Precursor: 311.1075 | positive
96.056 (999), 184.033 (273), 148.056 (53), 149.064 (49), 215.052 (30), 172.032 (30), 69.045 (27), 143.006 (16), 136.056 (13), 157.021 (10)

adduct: [M+H]+
formula: C14H16ClFN4O
fragments: 184.033 C9H8ClFN+, 149.064 C9H8FN+, 148.056 C9H7FN+, 96.056 C4H6N3+
smiles: Cn1ncc(CN2CCOC(c3ccc(F)cc3Cl)C2)n1
instrument: Bruker timsTOF Pro 2
collision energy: 40 eV
ccs: 169.2
